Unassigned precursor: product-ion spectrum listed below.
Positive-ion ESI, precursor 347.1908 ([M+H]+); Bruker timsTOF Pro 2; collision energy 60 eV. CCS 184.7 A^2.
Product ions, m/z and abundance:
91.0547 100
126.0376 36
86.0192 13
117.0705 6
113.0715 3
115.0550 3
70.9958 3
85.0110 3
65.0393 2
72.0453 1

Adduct [M+H]+ -> M = 347.1908 - 1.0073 = 346.1835 Da
Elemental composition C18H26N4OS (+2.3 ppm, RDBE 8), picked from 38 formulas within 10 ppm.
MS2 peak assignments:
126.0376 C6H8NS+, loss of C12H19N3O
117.0705 C9H9+, loss of C9H18N4OS
115.0550 C9H7+, loss of C9H20N4OS
113.0715 C5H9N2O+, loss of C13H18N2S
91.0547 C7H7+, loss of C11H20N4OS; benzyl/tropylium
Q: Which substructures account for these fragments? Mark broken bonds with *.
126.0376 *Cc1nc(C)c(C)s1
117.0705 *CC(*)Cc1ccccc1
115.0550 *CC(*)Cc1ccccc1
113.0715 *C(=O)NCC(*)N(C)C
Correct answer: CN(C)C(CNC(=O)NCc1nc(C)c(C)s1)Cc1ccccc1 with formula C18H26N4OS
